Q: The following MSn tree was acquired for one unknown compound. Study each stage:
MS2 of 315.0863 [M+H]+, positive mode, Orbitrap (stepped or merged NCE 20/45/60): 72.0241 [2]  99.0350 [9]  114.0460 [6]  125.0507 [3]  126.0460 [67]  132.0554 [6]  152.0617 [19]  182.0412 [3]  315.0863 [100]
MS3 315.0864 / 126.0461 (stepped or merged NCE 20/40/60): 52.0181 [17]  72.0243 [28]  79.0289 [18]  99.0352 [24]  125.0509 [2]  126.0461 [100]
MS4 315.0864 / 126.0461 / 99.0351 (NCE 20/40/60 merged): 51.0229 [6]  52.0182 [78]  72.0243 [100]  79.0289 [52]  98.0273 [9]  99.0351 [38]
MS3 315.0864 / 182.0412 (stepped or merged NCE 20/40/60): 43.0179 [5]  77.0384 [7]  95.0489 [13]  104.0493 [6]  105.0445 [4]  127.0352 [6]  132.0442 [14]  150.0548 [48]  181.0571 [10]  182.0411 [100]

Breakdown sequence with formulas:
C13H11F4N4O+, minus C8H6F3NO gives C5H5FN3+, minus CHN gives C4H4FN2+
C13H11F4N4O+, minus C4H5F2N3 gives C9H6F2NO+
FORMULA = C13H10F4N4O
SMILES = c1ncnc(N2CC(Oc3ccnc(C(F)(F)F)c3)C2)c1F
